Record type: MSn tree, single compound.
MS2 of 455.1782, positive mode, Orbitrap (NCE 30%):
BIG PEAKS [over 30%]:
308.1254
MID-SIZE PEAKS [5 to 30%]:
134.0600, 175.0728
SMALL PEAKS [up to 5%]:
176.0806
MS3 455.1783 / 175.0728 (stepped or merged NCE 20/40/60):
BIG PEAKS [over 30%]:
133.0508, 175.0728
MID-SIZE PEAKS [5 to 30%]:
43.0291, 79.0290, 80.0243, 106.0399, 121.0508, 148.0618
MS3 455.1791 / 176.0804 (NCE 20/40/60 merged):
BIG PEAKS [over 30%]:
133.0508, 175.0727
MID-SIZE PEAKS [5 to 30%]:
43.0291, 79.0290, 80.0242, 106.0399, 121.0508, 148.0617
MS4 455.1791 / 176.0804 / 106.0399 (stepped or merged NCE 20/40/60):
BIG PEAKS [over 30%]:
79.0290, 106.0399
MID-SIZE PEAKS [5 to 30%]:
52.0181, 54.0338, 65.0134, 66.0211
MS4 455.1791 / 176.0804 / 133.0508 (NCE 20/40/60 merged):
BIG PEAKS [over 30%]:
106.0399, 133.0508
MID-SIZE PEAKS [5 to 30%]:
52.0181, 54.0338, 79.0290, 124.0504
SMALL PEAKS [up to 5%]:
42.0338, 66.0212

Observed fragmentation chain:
C20H23N8O5+, minus C13H16N2O5 gives C7H7N6+
C20H23N8O5+, minus C13H15N2O5 gives C7H8N6+, minus CH3N2 gives C6H5N4+
adduct	[M+H]+
formula	C20H22N8O5
class	Carboxylic acids and derivatives / Amino acids, peptides, and analogues
smiles	c12nc(CN(C)c3ccc(C(=O)NC(CCC(=O)O)C(=O)O)cc3)cnc1nc(N)nc2N
name	methotrexate
